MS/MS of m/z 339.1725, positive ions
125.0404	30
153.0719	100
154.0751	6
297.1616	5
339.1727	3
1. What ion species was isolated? [M+H]+
2. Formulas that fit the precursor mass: C12H27ClN6OS (-1.0 ppm), C17H23FN2O4 (+3.1 ppm), C17H26N2O3S (-3.5 ppm), C8H22F4N8S (+8.3 ppm); 45 CHNOPSFCl formulas within 10 ppm
3. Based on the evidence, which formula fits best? C17H23FN2O4
4. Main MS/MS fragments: 297.1616 C15H22FN2O3+, 153.0719 C9H10FO+, 125.0404 C7H6FO+
5. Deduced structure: N1(C(C)=O)CCCC(O)(C(=O)NCc2ccc(OCC)c(F)c2)C1
6. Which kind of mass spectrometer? Bruker timsTOF Pro 2
7. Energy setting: 20 eV
8. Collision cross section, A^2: 184.0
